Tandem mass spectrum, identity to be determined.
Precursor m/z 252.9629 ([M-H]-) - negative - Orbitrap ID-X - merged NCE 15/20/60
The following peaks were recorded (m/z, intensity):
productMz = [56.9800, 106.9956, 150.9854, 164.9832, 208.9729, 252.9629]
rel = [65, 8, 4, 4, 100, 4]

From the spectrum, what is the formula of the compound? C10H6O4S2. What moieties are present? carboxylic acid; thiophene. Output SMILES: O=C(O)c1ccc(-c2ccc(C(=O)O)s2)s1.
